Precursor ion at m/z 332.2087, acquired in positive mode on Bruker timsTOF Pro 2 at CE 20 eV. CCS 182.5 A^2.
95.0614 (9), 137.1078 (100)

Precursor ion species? [M+H]+. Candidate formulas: C12H28F3N5S (-1.0 ppm), C17H25N5O2 (+1.8 ppm), C12H23F2N9 (-9.1 ppm); 17 CHNOPSFCl formulas within 10 ppm. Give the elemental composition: C17H25N5O2. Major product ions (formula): 137.1078 C8H13N2+; 95.0614 C5H7N2+. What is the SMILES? Cc1nnc(C23COCC2CN(Cc2cn(C(C)C)nc2C)C3)o1.
